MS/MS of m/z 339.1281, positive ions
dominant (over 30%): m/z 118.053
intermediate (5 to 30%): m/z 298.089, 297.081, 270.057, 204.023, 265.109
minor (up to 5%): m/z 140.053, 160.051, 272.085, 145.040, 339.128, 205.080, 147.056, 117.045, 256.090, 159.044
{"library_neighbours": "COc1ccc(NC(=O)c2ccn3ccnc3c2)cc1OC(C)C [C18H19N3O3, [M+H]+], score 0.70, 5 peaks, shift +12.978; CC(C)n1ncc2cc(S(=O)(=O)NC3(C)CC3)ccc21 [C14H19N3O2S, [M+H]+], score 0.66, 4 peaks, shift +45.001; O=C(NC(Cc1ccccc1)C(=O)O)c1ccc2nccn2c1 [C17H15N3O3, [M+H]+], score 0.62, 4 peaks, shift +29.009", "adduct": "[M+H]+", "formula": "C18H18N4OS", "fragments": "298.089 C15H14N4OS+, 297.081 C15H13N4OS+, 270.057 C13H10N4OS+, 205.080 C11H13N2S+, 160.051 C8H6N3O+, 145.040 C8H5N2O+, 140.053 C7H10NS+, 118.053 C7H6N2+", "groups": "amide, pyridine, imidazole, thiazole", "smiles": "C=CCN(C(=O)c1ccc2nccn2c1)c1nc2c(s1)CCCC2", "instrument": "Bruker timsTOF Pro 2", "collision_energy": "40 eV", "ccs": "182.1"}
